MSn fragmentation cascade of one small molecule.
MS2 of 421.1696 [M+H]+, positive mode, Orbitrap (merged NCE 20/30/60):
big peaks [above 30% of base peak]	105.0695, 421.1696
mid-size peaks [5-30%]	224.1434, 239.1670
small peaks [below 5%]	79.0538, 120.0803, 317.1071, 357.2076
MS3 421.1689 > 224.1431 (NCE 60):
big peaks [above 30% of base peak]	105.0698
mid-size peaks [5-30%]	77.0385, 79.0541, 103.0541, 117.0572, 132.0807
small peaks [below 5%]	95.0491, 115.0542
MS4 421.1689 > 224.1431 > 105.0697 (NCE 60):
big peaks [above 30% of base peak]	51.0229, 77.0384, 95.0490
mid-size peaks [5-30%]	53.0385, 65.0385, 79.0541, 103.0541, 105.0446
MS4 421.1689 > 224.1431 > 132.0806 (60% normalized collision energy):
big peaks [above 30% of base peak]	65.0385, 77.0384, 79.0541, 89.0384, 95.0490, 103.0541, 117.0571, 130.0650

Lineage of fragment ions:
C23H25N4O2S+ -(C7H7N3O2S)-> C16H18N+ -(C8H9N)-> C8H9+
C23H25N4O2S+ -(C7H7N3O2S)-> C16H18N+ -(C7H8)-> C9H10N+
Formula	C23H24N4O2S
Smiles	Cc1ccccc1CN(c1ccc(C(C)C)cc1)S(=O)(=O)c1cccn2cnnc12
